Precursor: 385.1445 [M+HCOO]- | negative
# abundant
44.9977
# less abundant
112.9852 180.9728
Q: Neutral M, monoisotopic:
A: 340.1459
Q: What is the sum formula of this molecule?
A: C14H18F2N6O2
Q: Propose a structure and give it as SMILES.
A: Cc1nc(Cn2cc(C(=O)NCC3CCC(F)(F)CC3)nn2)no1
Q: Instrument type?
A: Orbitrap ID-X
Q: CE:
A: NCE 15%
